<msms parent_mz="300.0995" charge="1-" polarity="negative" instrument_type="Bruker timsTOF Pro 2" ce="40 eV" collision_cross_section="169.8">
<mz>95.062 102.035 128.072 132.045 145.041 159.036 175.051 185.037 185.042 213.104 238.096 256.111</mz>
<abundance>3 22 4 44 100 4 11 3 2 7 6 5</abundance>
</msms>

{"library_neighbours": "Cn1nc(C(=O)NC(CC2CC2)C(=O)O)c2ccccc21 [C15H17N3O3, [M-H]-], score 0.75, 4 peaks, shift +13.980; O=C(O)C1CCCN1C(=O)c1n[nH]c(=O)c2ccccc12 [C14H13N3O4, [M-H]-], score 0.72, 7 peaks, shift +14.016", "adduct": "[M-H]-", "formula": "C15H15N3O4", "precursor_ion": "C15H14N3O4-", "fragments": "256.111 C14H14N3O2-, 175.051 C9H7N2O2-, 145.041 C8H5N2O-, 128.072 C6H10NO2-", "neutral_losses": "CO2 (carbon dioxide) to 256.111", "smiles": "O=C(O)C1CCCCN1C(=O)c1n[nH]c(=O)c2ccccc12"}
